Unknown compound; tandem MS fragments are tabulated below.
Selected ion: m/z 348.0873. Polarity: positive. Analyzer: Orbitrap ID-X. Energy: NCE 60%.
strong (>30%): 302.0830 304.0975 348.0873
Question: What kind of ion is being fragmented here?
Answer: [M+H]+
Question: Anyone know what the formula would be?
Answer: C20H13NO5
Question: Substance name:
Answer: 6-Aminofluorescein
Question: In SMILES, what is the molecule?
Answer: Nc1ccc2c(c1)C1(OC2=O)c2ccc(O)cc2Oc2cc(O)ccc21
